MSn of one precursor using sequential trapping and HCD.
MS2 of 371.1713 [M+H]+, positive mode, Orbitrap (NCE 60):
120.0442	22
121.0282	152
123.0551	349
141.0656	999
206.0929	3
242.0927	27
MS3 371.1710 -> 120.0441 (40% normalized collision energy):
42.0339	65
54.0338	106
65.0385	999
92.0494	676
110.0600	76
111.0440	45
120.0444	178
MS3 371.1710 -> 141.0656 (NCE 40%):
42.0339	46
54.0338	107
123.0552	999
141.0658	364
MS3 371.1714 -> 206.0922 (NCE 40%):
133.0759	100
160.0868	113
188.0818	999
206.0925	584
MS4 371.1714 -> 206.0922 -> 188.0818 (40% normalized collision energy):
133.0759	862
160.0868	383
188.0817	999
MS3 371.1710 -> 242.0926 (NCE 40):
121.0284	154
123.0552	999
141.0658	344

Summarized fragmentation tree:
C19H23N4O4+ -(C12H17N3O3)-> C7H6NO+
C19H23N4O4+ -(C6H11NO2)-> C13H12N3O2+
formula	C19H22N4O4
smiles	Cc1cc(C(=O)Nc2ccc(C(=O)N3CCC(C(=O)O)CC3)cc2)nn1C
